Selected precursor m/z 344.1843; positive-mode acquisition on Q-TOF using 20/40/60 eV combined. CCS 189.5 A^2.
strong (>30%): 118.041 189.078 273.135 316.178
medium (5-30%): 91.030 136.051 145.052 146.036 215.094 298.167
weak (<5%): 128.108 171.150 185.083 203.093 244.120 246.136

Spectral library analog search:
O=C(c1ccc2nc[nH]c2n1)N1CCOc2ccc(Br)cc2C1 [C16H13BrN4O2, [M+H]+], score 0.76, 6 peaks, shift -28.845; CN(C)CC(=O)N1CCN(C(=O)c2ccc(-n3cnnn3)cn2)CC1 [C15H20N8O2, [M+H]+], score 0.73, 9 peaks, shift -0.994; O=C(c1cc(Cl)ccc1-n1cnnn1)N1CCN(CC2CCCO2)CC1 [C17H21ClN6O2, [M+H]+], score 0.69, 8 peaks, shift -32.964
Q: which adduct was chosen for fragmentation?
[M+H]+
Empirical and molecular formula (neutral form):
C16H21N7O2
Precursor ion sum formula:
C16H22N7O2+
Annotated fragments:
171.150 C9H19N2O+, 128.108 C7H14NO+, 91.030 C5H3N2+
Canonical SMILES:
C1CC(CN2CCN(C(=O)c3ccc(-n4cnnn4)cn3)CC2)CO1
